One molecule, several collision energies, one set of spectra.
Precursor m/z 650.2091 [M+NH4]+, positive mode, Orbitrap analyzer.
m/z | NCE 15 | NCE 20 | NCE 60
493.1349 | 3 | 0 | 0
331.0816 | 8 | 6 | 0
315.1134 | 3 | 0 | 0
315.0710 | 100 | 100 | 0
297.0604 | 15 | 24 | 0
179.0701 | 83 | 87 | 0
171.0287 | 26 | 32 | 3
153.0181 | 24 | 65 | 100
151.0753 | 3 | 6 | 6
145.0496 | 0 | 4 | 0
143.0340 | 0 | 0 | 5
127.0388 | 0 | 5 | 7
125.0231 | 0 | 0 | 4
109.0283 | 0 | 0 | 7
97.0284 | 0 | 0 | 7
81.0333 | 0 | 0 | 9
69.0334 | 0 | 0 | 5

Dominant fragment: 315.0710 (C13H15O9+) at low energy, 153.0181 (C7H5O4+) at high energy.
{"fragments": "315.0710 C13H15O9+, 297.0604 C13H13O8+, 179.0701 C10H11O3+, 171.0287 C7H7O5+, 153.0181 C7H5O4+", "formula": "C30H32O15", "smiles": "C12(C)CC3(O)OC(O1)C1(COC(=O)c4ccccc4)C3CC21OC1OC(COC(=O)c2cc(O)c(O)c(O)c2)C(O)C(O)C1O", "name": "galloylpaeoniflorin", "main_family": "Paeoniaceae"}
